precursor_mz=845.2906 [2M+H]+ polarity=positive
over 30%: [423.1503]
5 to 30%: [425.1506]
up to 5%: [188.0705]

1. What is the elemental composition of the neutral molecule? C22H22N4O3S
2. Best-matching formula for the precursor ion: C44H45N8O6S2+
3. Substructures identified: amide; lactam; benzene ring; morpholine; thiazole
4. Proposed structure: O=C(Nc1ccc2nc(N3CCOCC3)sc2c1)c1cccc(N2CCCC2=O)c1
5. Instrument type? Bruker timsTOF Pro 2
6. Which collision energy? 60 eV
